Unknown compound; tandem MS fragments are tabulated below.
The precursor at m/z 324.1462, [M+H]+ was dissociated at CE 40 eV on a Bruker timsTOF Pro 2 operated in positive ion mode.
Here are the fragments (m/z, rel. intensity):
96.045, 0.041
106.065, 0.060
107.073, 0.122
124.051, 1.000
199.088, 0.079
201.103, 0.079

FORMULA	C17H17N5O2
SMILES	CN(C(=O)c1cnn(C)c1N)c1ccc(Oc2ccccn2)cc1
